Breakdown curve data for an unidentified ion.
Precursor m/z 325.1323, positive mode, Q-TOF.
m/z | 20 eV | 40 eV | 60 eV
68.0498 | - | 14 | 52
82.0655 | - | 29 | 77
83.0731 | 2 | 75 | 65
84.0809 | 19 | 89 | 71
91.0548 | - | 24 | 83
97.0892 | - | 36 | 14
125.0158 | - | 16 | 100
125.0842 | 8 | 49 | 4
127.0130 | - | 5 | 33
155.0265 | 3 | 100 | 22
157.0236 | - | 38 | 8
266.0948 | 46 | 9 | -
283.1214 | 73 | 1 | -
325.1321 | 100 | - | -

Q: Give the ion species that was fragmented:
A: [M+H-H2O]+
Q: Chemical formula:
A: C14H22N4O4S
Q: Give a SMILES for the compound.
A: CNS(=O)(=O)c1cccc(CNC(=O)C(NC(N)=O)C(C)C)c1
Q: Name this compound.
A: 2-(carbamoylamino)-3-methyl-N-{[3-(methylsulfamoyl)phenyl]methyl}butanamide
